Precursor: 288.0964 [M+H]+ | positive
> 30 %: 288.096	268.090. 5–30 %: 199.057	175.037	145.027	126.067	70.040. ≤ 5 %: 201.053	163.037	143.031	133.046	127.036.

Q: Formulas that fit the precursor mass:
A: C13H16F2NO2P (+1.6 ppm), C9H14ClN7O2 (-2.2 ppm), C12H12F3N3O2 (+3.4 ppm), C9H13N5O6 (+8.8 ppm), C7H10F5N7 (-9.3 ppm); 33 CHNOPSFCl formulas within 10 ppm
Q: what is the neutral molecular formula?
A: C12H12F3N3O2
Q: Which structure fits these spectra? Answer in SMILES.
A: OC(COc1cccc(C(F)(F)F)c1)Cn1cnnc1
Q: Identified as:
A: 1-(4H-1,2,4-triazol-4-yl)-3-[3-(trifluoromethyl)phenoxy]propan-2-ol
Q: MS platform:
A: Bruker timsTOF Pro 2
Q: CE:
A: 20/40/60 eV combined
Q: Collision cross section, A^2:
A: 165.9
